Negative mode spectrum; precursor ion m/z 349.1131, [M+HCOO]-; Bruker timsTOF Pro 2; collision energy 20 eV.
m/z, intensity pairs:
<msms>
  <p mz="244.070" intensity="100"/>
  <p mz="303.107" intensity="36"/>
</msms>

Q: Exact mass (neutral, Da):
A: 304.1147
Q: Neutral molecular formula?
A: C12H15F3N4O2
Q: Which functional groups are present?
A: amide, alcohol, piperidine, pyrimidine, trifluoromethyl
Q: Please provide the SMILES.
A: NC(=O)CC1(O)CCCN(c2nccc(C(F)(F)F)n2)C1
Q: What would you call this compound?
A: 2-{3-hydroxy-1-[4-(trifluoromethyl)pyrimidin-2-yl]piperidin-3-yl}acetamide
